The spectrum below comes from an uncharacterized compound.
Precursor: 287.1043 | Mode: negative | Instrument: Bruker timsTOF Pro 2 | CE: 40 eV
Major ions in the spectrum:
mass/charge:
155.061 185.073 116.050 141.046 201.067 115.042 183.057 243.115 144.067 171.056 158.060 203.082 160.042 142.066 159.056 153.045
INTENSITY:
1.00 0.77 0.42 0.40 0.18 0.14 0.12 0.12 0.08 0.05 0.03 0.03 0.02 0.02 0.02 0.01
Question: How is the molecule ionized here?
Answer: [M-H]-
Question: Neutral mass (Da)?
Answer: 288.1110
Question: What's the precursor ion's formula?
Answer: C15H15N2O4-
Question: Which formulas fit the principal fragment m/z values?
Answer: 243.115 C14H15N2O2-, 201.067 C11H9N2O2-, 185.073 C11H9N2O-, 183.057 C11H7N2O-, 155.061 C10H7N2-, 141.046 C9H5N2-, 116.050 C8H6N-, 115.042 C5H7O3-
Question: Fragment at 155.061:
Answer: C10H7N2-
Question: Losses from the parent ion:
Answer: CO2 (carbon dioxide) to 243.115
Question: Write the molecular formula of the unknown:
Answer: C15H16N2O4
Question: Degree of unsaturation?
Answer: 9
Question: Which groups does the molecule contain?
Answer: carboxylic acid, amide, benzene ring, indole, morpholine
Question: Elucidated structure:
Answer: O=C(O)CC1COCCN1C(=O)c1cccc2[nH]ccc12
